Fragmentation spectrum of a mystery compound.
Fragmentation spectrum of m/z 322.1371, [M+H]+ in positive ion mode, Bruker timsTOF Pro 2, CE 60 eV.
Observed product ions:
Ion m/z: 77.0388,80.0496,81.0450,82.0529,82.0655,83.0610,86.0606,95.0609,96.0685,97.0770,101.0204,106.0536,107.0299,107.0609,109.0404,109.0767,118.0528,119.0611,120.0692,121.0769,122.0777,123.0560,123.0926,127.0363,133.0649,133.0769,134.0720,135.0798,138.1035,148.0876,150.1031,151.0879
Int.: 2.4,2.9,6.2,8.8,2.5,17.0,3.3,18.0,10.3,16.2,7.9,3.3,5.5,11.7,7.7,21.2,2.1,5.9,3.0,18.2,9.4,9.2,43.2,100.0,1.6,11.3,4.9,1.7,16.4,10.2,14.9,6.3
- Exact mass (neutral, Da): 321.1289
- MS2 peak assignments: 150.1031 C8H12N3+; 127.0363 C7H5F2+; 97.0770 C5H9N2+; 95.0609 C5H7N2+; 83.0610 C4H7N2+
- Identify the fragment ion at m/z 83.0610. C4H7N2+
- Identify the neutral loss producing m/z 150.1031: C8H6F2O2
- Provide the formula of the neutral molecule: C16H17F2N3O2
- DBE: 9
- Structural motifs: amide, benzene ring, imidazole, aryl fluoride
- Elucidated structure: Cn1ccnc1C1OCCC1NC(=O)Cc1ccc(F)c(F)c1
